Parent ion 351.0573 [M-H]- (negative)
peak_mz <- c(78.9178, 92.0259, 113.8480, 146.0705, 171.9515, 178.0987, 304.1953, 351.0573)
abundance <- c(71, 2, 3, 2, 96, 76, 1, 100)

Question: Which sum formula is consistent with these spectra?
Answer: C13H17BrN6O
Question: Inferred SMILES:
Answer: COCc1n[nH]c(C2CCCCN2c2ncncc2Br)n1
Question: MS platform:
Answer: Bruker timsTOF Pro 2
Question: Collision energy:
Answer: 20 eV
Question: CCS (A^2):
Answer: 184.3
